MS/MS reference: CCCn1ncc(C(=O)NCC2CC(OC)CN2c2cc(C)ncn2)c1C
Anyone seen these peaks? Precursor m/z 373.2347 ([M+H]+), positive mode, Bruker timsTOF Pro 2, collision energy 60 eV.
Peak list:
109.0403 999
151.0879 252
134.0723 87
174.1037 61
151.0748 42
122.0721 38
94.0531 23
